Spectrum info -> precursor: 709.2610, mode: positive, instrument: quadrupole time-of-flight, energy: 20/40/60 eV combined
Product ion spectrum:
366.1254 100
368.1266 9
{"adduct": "[2M+Na]+", "formula": "C18H21N3O2S"}
